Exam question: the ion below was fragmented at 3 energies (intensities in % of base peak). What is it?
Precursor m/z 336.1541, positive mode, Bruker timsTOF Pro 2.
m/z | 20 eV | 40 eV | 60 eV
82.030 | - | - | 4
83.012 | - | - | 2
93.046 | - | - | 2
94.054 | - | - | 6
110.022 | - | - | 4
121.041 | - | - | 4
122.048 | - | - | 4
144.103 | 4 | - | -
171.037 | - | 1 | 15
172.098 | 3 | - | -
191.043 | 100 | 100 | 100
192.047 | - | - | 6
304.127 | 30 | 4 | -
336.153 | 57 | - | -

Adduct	[M+H]+
Fragments	304.127 C13H17F3N3O2+, 191.043 C7H6F3N2O+
Formula	C14H20F3N3O3
Smiles	COCC1CC(OC)CN1C(=O)c1cn(CC(F)(F)F)nc1C
